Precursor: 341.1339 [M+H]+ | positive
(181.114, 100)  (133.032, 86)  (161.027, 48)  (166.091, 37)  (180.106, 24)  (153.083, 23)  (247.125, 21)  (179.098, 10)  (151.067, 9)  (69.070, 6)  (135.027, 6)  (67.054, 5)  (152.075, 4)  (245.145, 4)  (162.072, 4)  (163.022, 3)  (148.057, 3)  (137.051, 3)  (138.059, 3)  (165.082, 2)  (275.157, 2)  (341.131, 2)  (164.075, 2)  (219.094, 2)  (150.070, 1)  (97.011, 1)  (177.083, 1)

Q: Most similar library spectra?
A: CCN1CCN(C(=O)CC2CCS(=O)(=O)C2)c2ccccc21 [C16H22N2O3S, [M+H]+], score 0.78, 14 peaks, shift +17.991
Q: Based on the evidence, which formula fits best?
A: C16H21FN2O3S
Q: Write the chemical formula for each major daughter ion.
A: 247.125 C14H16FN2O+; 181.114 C10H14FN2+; 179.098 C10H12FN2+; 161.027 C6H9O3S+; 153.083 C8H10FN2+; 151.067 C8H8FN2+; 133.032 C5H9O2S+; 69.070 C5H9+
Q: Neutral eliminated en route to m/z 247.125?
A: C2H6O2S
Q: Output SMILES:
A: CN1CCCN(C(=O)CC2CCS(=O)(=O)C2)c2cc(F)ccc21
Q: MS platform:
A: Bruker timsTOF Pro 2
Q: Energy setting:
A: 40 eV
Q: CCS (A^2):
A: 170.7
